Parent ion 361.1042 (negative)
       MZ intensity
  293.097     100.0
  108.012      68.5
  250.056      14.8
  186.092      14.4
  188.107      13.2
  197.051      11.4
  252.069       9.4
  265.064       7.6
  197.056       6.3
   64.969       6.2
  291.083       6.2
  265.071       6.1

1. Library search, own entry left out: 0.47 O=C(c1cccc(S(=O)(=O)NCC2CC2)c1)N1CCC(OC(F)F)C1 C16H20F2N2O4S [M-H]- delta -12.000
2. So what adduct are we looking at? [M-H]-
3. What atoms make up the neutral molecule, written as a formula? C15H20F2N2O4S
4. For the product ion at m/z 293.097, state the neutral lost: CH2F2O
5. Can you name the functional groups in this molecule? amide, sulfonamide, benzene ring, pyrrolidine
6. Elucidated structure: O=S(=O)(NCC)c1ccc(C)c(C(=O)N2CCC(OC(F)F)C2)c1
7. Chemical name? 3-[(3S)-3-(difluoromethoxy)pyrrolidine-1-carbonyl]-N-ethyl-4-methylbenzene-1-sulfonamide
8. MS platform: Bruker timsTOF Pro 2
9. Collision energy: 40 eV
10. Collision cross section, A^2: 184.6
